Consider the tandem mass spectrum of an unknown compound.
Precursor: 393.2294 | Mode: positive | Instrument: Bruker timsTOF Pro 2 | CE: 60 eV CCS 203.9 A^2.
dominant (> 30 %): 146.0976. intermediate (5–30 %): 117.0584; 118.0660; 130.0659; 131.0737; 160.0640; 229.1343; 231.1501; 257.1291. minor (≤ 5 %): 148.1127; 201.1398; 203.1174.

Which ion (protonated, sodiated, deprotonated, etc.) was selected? [M+H]+. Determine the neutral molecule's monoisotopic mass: 392.2212. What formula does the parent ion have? C23H29N4O2+. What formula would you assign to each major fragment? 257.1291 C15H17N2O2+, 231.1501 C14H19N2O+, 229.1343 C14H17N2O+, 146.0976 C10H12N+, 131.0737 C9H9N+, 130.0659 C9H8N+, 118.0660 C8H8N+, 117.0584 C8H7N+. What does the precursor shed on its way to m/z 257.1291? C8H12N2. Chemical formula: C23H28N4O2. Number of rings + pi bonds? 12. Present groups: amide, aniline nitrogen, benzene ring, piperidine. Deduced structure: CC(C(=O)Nc1ccc(N2CCCCC2)cc1C(N)=O)N1CCc2ccccc21.
